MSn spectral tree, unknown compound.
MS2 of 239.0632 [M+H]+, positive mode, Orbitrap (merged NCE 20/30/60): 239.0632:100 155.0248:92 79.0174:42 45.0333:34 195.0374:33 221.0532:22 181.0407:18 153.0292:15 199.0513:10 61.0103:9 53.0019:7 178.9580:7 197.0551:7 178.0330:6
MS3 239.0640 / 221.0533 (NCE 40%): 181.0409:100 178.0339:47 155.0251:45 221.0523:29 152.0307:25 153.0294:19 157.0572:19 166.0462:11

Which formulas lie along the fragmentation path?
C8H10F3N2O3+, minus H2O gives C8H8F3N2O2+
Formula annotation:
C8H9F3N2O3
SMILES:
n1(CCO)nc(C)c(C(=O)O)c1C(F)(F)F
